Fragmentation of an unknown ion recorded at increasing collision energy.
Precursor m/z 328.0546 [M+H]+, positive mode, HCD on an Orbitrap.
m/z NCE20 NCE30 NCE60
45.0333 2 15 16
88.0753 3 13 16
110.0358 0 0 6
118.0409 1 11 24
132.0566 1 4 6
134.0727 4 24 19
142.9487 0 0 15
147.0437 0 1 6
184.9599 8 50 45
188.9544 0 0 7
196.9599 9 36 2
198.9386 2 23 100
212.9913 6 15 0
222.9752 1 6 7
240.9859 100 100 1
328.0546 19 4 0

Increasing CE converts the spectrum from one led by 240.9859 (C10H10BrO2+) to one led by 198.9386 (C7H4BrO2+).
Top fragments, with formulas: 240.9859 C10H10BrO2+, 212.9913 C9H10BrO+, 198.9386 C7H4BrO2+, 196.9599 C8H6BrO+, 184.9599 C7H6BrO+, 142.9487 C5H4Br+, 134.0727 C9H10O+, 88.0753 C4H10NO+. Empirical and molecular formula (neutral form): C14H18BrNO3. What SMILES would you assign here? CCCOc1ccc(Br)cc1C(=O)N1CCOCC1.
